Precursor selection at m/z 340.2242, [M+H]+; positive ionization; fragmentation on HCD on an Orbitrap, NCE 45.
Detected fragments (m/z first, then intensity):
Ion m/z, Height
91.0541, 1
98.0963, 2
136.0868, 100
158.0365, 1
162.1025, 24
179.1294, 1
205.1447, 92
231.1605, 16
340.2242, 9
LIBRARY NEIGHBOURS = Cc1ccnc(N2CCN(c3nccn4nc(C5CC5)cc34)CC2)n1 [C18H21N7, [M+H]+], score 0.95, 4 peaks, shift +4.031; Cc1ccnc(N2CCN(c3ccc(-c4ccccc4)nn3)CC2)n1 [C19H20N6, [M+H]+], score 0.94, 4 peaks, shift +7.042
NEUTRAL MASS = 339.2171
CANDIDATE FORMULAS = C14H30FN3O5 (-0.1 ppm), C18H25N7 (-0.6 ppm), C15H34FN3S2 (-2.6 ppm), C17H29N3O4 (+3.3 ppm), C15H31F2N3OS (+3.9 ppm); 12 CHNOPSFCl formulas within 5 ppm
FORMULA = C18H25N7
SMILES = Cc1ccc(N2CCN(c3nc(C)cc(N4CCCC4)n3)CC2)nn1
